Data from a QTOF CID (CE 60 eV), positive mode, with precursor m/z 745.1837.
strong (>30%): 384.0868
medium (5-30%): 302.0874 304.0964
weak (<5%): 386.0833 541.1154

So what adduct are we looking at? [2M+Na]+. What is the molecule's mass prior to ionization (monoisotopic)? 361.0984. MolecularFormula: C18H19NO5S.
